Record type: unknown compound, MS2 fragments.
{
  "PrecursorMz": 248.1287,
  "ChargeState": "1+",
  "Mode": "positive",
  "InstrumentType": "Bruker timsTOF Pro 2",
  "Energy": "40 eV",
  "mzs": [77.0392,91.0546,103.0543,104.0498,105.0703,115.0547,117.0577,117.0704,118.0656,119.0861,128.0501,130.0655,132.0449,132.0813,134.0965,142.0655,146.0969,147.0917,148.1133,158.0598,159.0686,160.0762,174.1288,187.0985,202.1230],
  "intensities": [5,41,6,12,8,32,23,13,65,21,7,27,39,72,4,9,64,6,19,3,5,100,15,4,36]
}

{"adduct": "[M+H]+", "formula": "C14H17NO3", "groups": "carboxylic acid; lactam; benzene ring", "name": "2-oxo-1-[4-(propan-2-yl)phenyl]pyrrolidine-3-carboxylic acid", "smiles": "CC(C)c1ccc(N2CCC(C(=O)O)C2=O)cc1"}
